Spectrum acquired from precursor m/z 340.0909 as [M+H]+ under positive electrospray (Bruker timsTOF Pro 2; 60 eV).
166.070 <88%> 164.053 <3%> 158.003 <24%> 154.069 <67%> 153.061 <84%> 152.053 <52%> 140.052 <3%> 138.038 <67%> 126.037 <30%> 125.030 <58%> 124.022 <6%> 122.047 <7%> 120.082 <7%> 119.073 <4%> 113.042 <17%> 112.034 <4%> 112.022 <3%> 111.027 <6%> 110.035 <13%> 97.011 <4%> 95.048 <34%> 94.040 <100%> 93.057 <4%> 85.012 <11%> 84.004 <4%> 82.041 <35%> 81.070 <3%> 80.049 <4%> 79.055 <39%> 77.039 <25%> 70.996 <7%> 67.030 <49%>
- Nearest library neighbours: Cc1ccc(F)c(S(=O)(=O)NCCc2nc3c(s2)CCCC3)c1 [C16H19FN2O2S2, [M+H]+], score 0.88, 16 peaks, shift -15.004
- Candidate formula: C13H17N5O2S2
- Enter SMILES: Nc1ncc(S(=O)(=O)NCCc2nc3c(s2)CCCC3)cn1
- What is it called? 2-amino-N-[2-(4,5,6,7-tetrahydro-1,3-benzothiazol-2-yl)ethyl]pyrimidine-5-sulfonamide
